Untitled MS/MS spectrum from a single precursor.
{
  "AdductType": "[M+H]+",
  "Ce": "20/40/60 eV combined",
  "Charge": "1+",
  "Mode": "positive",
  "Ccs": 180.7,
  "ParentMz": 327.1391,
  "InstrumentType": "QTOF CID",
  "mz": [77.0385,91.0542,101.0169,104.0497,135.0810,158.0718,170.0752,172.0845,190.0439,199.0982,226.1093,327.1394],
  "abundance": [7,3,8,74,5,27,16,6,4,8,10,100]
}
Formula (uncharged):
C16H18N6S
Compound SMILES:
CC(C)c1nsc(N2CCn3c(nnc3-c3ccccc3)C2)n1
Title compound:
5-{3-phenyl-5H,6H,7H,8H-[1,2,4]triazolo[4,3-a]pyrazin-7-yl}-3-(propan-2-yl)-1,2,4-thiadiazole
